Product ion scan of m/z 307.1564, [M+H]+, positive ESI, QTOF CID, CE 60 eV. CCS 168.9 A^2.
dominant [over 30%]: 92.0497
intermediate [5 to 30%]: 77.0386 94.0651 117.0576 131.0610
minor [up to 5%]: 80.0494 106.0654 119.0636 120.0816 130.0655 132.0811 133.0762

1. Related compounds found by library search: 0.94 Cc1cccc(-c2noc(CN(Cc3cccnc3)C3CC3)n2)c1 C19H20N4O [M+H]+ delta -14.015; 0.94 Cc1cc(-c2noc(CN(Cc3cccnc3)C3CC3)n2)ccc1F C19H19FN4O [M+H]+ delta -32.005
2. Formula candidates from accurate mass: C8H19FN10S (-2.5 ppm), C14H26O5S (-3.2 ppm), C18H18N4O (+3.5 ppm), C8H16F2N10O (+4.8 ppm), C15H24F2O2S (+8.5 ppm); 27 CHNOPSFCl formulas within 10 ppm
3. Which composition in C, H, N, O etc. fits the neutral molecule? C18H18N4O
4. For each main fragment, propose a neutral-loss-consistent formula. 131.0610 C8H7N2+; 130.0655 C9H8N+; 117.0576 C8H7N+; 106.0654 C7H8N+; 94.0651 C6H8N+; 92.0497 C6H6N+; 77.0386 C6H5+
5. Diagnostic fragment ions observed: 77.0386 = phenyl
6. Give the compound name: N-[(3-phenyl-1,2,4-oxadiazol-5-yl)methyl]-N-[(pyridin-3-yl)methyl]cyclopropanamine
7. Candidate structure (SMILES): c1ccc(-c2noc(CN(Cc3cccnc3)C3CC3)n2)cc1
